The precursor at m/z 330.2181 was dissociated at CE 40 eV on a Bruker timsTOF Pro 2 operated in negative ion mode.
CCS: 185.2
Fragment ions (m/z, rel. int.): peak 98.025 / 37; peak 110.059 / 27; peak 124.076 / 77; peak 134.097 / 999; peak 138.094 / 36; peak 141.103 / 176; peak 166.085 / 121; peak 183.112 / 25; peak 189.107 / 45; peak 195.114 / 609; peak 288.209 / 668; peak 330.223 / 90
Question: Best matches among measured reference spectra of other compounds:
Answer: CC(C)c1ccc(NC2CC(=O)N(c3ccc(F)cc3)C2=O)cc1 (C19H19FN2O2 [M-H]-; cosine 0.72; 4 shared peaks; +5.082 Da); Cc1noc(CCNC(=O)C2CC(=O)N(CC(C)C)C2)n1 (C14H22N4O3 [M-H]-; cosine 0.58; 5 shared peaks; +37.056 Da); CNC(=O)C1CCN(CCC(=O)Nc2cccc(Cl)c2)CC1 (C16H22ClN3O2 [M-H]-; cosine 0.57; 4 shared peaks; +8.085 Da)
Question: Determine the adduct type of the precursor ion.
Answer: [M-H]-
Question: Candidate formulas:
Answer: C14H30ClN7 (+0.8 ppm), C19H29N3O2 (-1.8 ppm), C12H29N9S (-3.9 ppm), C17H34NO3P (-6.8 ppm), C18H34ClNO2 (-7.3 ppm); 11 CHNOPSFCl formulas within 10 ppm
Question: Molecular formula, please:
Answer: C19H29N3O2
Question: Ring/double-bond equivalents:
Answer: 7
Question: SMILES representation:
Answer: CC(=O)NC(CC1CCC1)C(=O)NCC(C)(C)c1ncccc1C
